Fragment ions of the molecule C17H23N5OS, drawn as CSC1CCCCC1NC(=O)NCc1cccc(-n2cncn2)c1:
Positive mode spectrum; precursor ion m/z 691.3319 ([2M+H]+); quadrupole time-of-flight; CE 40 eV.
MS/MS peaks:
strong (>30%): 175.099 146.100
medium (5-30%): 147.107 146.103 129.078
weak (<5%): 129.075 87.024
Collision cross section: 254.8
